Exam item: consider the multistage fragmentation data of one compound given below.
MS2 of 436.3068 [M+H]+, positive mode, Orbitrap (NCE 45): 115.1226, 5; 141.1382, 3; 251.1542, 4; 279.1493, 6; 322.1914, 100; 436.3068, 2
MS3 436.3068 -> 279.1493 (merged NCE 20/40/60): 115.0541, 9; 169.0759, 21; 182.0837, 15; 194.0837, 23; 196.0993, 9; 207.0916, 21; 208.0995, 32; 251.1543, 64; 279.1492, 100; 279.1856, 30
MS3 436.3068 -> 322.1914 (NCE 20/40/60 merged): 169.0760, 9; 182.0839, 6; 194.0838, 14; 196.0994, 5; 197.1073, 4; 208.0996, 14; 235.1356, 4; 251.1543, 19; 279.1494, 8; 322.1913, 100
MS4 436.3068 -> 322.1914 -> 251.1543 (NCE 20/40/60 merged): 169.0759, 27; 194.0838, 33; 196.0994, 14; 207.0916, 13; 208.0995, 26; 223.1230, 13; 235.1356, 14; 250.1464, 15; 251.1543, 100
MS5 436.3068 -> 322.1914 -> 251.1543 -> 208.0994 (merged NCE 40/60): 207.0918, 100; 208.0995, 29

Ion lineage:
C26H38N5O+ -(C8H19N3)-> C18H19N2O+
C26H38N5O+ -(C6H14N2)-> C20H24N3O+ -(C3H5NO)-> C17H19N2+ -(C3H7)-> C14H12N2+
{"formula": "C26H37N5O", "smiles": "CCN1CCN(CCNC(=O)c2cccc(-c3ccc(N4CCCCCC4)nc3)c2)CC1", "name": "3-[6-(AZEPAN-1-YL)PYRIDIN-3-YL]-N-[2-(4-ETHYLPIPERAZIN-1-YL)ETHYL]BENZAMIDE"}
